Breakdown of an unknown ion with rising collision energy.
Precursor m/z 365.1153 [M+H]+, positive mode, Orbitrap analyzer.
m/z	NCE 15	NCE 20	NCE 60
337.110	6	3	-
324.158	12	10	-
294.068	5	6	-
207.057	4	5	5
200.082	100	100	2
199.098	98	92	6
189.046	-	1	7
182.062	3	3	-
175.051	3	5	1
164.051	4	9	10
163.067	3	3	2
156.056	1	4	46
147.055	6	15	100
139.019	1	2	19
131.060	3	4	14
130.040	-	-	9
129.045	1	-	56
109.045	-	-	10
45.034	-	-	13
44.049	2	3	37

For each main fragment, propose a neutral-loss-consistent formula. 200.082 C11H10N3O+, 156.056 C9H6N3+, 131.060 C8H7N2+, 129.045 C8H5N2+, 44.049 C2H6N+. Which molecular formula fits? C18H13FN6O2. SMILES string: O=C(NCCn1nnc2ccc(F)cc2c1=O)c1cnc2ccccc2n1.
